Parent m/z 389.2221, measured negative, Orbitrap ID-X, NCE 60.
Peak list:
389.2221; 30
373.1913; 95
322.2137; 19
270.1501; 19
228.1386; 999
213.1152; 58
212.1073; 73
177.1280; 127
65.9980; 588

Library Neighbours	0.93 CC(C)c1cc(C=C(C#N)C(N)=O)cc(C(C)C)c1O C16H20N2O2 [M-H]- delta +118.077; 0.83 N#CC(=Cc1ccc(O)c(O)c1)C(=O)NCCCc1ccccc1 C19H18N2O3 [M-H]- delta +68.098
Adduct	[M-H]-
Formula	C25H30N2O2
Class	Hydroxycinnamic acids and derivatives
Groups	amide, phenol, nitrile, benzene ring
Smiles	C(C)(C)c1cc(C=C(C#N)C(=O)NCCCc2ccccc2)cc(C(C)C)c1O
